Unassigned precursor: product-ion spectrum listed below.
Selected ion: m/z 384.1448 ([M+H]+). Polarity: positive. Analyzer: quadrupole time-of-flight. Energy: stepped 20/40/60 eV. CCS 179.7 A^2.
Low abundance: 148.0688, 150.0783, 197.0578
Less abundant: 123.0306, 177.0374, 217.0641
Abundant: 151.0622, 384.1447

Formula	C17H17F4N5O
Rdbe	10
Smiles	O=C(c1nc2n(n1)CCCN2)N1CCCC1c1cccc(C(F)(F)F)c1F
